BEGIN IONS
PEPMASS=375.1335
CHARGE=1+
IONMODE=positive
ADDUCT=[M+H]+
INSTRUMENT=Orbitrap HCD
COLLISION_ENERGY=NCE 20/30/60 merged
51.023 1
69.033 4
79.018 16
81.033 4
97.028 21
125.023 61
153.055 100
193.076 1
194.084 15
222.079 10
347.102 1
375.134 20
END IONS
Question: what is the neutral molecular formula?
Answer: C22H18N2O4
Question: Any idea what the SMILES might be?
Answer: CCOC(=O)c1ccc(COc2ccc(-c3cnc4ccccc4n3)cc2)o1
